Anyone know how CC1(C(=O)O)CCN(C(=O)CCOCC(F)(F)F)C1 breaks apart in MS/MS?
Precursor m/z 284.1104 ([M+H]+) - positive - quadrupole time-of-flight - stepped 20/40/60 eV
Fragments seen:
|m/z|Rel. Int.|Annotation|
|:-:|:-:|:-:|
|67.054|3|C5H7+|
|68.050|2|C4H6N+|
|82.065|6|C5H8N+|
|83.010|9|C2H2F3+|
|84.081|89|C5H10N+|
|110.060|2|C6H8NO+|
|112.076|20|C6H10NO+|
|113.021|29|C3H4F3O+|
|127.000|2||
|127.037|2|C4H6F3O+|
|128.071|6|C6H10NO2+|
|130.087|35|C6H12NO2+|
|155.032|4|C5H6F3O2+|
|184.098|13||
|238.106|19|C10H15F3NO2+|
|284.111|100|C11H17F3NO4+|
